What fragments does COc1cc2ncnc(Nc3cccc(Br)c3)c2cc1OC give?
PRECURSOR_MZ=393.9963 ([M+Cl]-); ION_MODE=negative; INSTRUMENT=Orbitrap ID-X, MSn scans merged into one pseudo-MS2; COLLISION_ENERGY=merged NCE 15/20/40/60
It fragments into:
m/z (Th)	Intensity (%)	label
78.919	29	Br-
192.056	2
220.051	5
299.976	27	C13H7BrN3O-
313.992	4	C14H9BrN3O-
327.971	32	C14H7BrN3O2-
341.987	13	C15H9BrN3O2-
342.994	19	C15H10BrN3O2-
358.018	100	C16H13BrN3O2-
